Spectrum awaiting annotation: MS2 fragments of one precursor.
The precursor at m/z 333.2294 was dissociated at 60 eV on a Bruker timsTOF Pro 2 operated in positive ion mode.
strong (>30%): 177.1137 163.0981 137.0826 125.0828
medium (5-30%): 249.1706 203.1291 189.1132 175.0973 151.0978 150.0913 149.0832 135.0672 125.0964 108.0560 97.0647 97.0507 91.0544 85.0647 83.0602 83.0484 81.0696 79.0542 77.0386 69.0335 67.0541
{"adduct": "[M+H]+", "formula": "C18H28N4O2", "smiles": "C1COC(Cn2c(C3CC3)nnc2N2CCCC2C2CCCO2)C1"}
